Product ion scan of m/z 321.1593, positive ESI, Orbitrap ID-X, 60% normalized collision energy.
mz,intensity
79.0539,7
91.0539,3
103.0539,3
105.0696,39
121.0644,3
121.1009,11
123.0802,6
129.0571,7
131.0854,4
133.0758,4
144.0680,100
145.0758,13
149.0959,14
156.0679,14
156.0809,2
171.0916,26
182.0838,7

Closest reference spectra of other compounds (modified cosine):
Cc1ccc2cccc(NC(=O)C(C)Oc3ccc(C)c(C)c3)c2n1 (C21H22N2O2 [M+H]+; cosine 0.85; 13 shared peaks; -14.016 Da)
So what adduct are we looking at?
[M+H]+
MONOISOTOPIC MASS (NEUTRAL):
320.1525
Formulas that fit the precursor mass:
C15H21ClN6 (+1.3 ppm), C20H20N2O2 (-1.4 ppm), C14H25ClF4O (-3.1 ppm), C13H17FN8O (+3.4 ppm), C9H22F2N4O6 (+4.0 ppm); 18 CHNOPSFCl formulas within 5 ppm
Provide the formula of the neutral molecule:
C20H20N2O2
Mass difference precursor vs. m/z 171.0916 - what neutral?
C9H10O2
Structure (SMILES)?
Cc1ccc(OC(C)C(=O)Nc2cccc3cccnc23)c(C)c1
Name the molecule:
2-(2,4-dimethylphenoxy)-N-(8-quinolinyl)propanamide
